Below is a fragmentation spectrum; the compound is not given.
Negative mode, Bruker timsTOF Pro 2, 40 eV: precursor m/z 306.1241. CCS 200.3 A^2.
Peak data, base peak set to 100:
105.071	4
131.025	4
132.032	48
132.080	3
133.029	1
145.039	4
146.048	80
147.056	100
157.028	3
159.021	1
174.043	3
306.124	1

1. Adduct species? [M-H]-
2. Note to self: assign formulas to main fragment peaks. 147.056 C8H7N2O-, 146.048 C8H6N2O-, 132.032 C7H4N2O-
3. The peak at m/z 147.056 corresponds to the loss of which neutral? C10H9NO
4. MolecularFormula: C18H17N3O2
5. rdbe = 12
6. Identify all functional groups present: amide; benzene ring; imidazole
7. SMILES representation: c1cccc2c1CC2CNC(=O)c1ccc2[nH]c(=O)n(C)c2c1
